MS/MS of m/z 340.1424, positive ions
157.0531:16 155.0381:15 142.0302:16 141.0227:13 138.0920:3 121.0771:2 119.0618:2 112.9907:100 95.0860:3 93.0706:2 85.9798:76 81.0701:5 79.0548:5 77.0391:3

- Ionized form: [M+H]+
- Possible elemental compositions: C16H22ClN3O3 (+0.5 ppm), C11H19F2N5O5 (-0.9 ppm), C14H21ClF3N3O (+7.7 ppm); 49 CHNOPSFCl formulas within 10 ppm
- Candidate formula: C16H22ClN3O3
- Annotated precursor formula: C16H23ClN3O3+
- Write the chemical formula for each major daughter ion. 157.0531 C7H10ClN2+; 155.0381 C7H8ClN2+; 141.0227 C6H6ClN2+; 112.9907 C4H2ClN2+; 79.0548 C6H7+
- Mass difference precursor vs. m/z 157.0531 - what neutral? C9H13NO3
- Structure, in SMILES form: O=C(c1nc(C(C)C)ncc1Cl)N1CCCCC1CCC(=O)O
- Which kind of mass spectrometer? Bruker timsTOF Pro 2
- Collision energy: 60 eV
- Collision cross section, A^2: 173.6
